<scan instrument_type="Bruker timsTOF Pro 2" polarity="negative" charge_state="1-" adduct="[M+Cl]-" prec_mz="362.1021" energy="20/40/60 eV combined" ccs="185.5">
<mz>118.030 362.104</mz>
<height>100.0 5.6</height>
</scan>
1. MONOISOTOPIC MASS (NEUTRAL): 327.1331
2. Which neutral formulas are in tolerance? C14H19F2N5S (-0.7 ppm), C16H17N5O3 (-1.3 ppm), C9H23ClN7O2P (-3.8 ppm), C11H20F3N5OS (-4.2 ppm), C16H22FNO3S (+6.9 ppm); 40 CHNOPSFCl formulas within 10 ppm
3. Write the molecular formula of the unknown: C16H17N5O3
4. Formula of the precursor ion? C16H17ClN5O3-
5. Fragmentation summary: 118.030 C7H4NO-
6. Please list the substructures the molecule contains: amide; nitrile; benzene ring; morpholine
7. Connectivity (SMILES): N#Cc1ccc(OCC(=O)N2CCOC(Cn3ccnn3)C2)cc1
8. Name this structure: 4-(2-oxo-2-{2-[(1H-1,2,3-triazol-1-yl)methyl]morpholin-4-yl}ethoxy)benzonitrile
